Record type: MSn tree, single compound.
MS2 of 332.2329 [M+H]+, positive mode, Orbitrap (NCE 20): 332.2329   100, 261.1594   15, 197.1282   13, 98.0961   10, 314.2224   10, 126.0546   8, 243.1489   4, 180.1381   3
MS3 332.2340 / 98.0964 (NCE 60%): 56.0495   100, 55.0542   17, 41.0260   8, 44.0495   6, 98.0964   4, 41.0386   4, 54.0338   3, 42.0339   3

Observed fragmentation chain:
C19H30N3O2+, minus C13H18N2O2 gives C6H12N+
Molecular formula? C19H29N3O2
Structure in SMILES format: C(C)(C)c1ccc(NC(=O)CCC(=O)NCCN2CCCC2)cc1
